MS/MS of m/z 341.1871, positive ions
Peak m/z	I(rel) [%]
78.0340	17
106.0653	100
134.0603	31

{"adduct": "[M+H]+", "formula": "C20H24N2O3", "smiles": "c12cc(OC)c(OC)cc1CCN(C(=O)CCc1ccccn1)CC2", "instrument": "Bruker timsTOF Pro 2", "collision_energy": "60 eV", "ccs": "170.1"}
